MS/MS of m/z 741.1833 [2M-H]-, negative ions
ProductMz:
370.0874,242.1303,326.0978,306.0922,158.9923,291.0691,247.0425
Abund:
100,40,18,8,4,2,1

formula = C15H18FN3O5S
name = 3-fluoro-4-{[1-(2-methoxyethyl)-3,5-dimethyl-1H-pyrazol-4-yl]sulfamoyl}benzoic acid
smiles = Cc1c(NS(=O)(=O)c2ccc(C(=O)O)cc2F)c(C)nn1CCOC
instrument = Bruker timsTOF Pro 2
collision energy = 20/40/60 eV combined
ccs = 245.7
